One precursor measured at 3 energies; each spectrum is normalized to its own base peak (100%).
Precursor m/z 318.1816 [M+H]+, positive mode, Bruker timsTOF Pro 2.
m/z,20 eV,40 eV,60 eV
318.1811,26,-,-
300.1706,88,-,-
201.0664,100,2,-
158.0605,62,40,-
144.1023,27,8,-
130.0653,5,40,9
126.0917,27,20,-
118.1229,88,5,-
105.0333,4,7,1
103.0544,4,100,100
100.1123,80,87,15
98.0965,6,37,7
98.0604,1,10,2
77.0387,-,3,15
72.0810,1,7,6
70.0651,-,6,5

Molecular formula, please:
C17H23N3O3
Elucidated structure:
C(N(CC)C(=O)NCc1coc(-c2ccccc2)n1)C(C)(C)O
